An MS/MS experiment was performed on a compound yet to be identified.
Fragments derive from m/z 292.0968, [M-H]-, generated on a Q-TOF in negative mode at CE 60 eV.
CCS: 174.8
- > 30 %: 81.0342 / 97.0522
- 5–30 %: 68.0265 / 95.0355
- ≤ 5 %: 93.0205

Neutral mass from [M-H]-: 292.0968 + 1.0073 = 293.1041 Da.
Formula: C13H16ClN5O, -0.9 ppm, RDBE 8 (one of 34 candidates at 10 ppm).
Product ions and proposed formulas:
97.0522 C3H5N4-, loss of C10H10ClNO
95.0355 C3H3N4-, loss of C10H12ClNO
68.0265 C2H2N3-, loss of C11H13ClN2O
Portions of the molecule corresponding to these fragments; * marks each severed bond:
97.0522 *NCc1nnc[nH]1
95.0355 *NCc1nnc[nH]1
68.0265 *c1nnc[nH]1
Hit: 2-(4-chlorophenyl)-2-(dimethylamino)-N-[(4H-1,2,4-triazol-3-yl)methyl]acetamide, C13H16ClN5O, CN(C)C(C(=O)NCc1nnc[nH]1)c1ccc(Cl)cc1
Mirror-image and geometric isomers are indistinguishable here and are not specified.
